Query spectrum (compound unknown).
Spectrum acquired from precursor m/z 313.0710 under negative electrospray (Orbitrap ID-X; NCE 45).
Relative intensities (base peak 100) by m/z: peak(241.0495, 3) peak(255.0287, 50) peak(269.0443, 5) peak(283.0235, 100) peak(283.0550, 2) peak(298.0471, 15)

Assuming [M-H]-, subtracting the adduct gives 313.0710 + 1.0073 = 314.0783 Da for the neutral.
Formula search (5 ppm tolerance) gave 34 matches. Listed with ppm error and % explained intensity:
C15H16F2O3S -1.7 ppm, 99%
C9H15F5O6 -1.9 ppm, 99%
C17H14O6 -2.4 ppm, 99%
C8H16FN4O6P -2.8 ppm, 99%
C9H16ClFN4O5 -3.3 ppm, 99%
Tied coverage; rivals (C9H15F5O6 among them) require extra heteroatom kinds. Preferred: C17H14O6, -2.4 ppm, RDBE 11.
My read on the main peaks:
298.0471 C16H10O6-, loss of a methyl radical (CH3)
283.0235 C15H7O6-, loss of C2H6
269.0443 C15H9O5-, loss of C2H4O
255.0287 C14H7O5-, loss of C3H6O
Proposed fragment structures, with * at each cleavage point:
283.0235 *Oc1ccc(-c2oc3cc(O)cc(O)c3c(=O)c2O*)cc1
What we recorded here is Ermanin, with formula C17H14O6 and SMILES COc1ccc(-c2oc3cc(O)cc(O)c3c(=O)c2OC)cc1.
Can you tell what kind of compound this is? Flavonoids
Source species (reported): Tanacetum microphyllum, Agnorhiza bolanderi, Zingiber zerumbet and 6 more
